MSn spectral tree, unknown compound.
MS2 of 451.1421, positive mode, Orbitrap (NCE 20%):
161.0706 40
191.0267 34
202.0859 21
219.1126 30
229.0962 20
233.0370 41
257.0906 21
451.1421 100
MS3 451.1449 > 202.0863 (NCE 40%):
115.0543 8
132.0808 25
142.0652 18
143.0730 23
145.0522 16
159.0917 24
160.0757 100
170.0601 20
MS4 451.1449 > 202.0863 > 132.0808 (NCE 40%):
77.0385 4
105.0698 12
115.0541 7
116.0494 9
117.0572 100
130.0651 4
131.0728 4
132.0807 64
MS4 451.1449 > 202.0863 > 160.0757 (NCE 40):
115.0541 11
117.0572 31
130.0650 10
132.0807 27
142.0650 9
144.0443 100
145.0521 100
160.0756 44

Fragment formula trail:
C23H23N4O4S+ -(C11H11N3O2S)-> C12H12NO2+ -(C3H2O2)-> C9H10N+
C23H23N4O4S+ -(C11H11N3O2S)-> C12H12NO2+ -(C2H2O)-> C10H10NO+
- Precursor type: [M+H]+
- Write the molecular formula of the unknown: C23H22N4O4S
- Structure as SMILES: COC(=O)C(Cc1c[nH]c2ccccc12)NC(=O)CSCc1nc(=O)c2ccccc2[nH]1
